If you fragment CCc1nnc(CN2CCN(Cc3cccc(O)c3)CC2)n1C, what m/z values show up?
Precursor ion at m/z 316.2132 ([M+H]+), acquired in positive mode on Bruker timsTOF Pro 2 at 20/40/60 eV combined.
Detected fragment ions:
316.214 340 [C17H26N5O+] | 205.134 1000 [C12H17N2O+] | 162.092 60 [C10H12NO+]
107.050 353 [C7H7O+] | 98.085 78 [C5H10N2+] | 77.040 36 [C6H5+]
Ion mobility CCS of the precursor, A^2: 175.0
